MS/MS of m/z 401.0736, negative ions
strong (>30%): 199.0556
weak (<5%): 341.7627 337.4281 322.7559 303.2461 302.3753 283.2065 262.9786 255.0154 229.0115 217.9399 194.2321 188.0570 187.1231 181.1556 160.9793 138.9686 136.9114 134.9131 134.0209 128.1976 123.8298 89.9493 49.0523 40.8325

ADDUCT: [M-H]-
NEUTRAL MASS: 402.0820
FORMULA: C18H18N4O3S2
RDBE: 12
GROUPS: sulfonamide, urea, benzene ring, thiazole
SMILES: Cc1cc(S(N)(=O)=O)ccc1CNC(=O)Nc1ncc(-c2ccccc2)s1
NAME: 1-[(2-methyl-4-sulfamoylphenyl)methyl]-3-(5-phenyl-1,3-thiazol-2-yl)urea
INSTRUMENT: Bruker timsTOF Pro 2
COLLISION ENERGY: 60 eV
CCS: 220.1
